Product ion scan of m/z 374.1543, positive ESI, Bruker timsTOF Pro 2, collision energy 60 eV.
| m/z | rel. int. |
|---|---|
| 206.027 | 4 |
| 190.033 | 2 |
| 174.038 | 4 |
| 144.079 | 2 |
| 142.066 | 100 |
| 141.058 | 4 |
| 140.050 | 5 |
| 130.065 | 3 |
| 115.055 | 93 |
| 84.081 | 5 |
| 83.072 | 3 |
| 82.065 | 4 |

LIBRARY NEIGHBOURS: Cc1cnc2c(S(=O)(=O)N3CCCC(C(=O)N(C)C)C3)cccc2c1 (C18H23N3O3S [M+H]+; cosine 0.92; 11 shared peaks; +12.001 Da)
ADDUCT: [M+H]+
NEUTRAL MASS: 373.1460
FORMULA: C19H23N3O3S
PRECURSOR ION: C19H24N3O3S+
FRAGMENTS: 206.027 C10H8NO2S+; 142.066 C10H8N+; 140.050 C10H6N+; 84.081 C5H10N+; 82.065 C5H8N+
SMILES: Cc1cnc2c(S(=O)(=O)N3CCCC(C(=O)NC4CC4)C3)cccc2c1
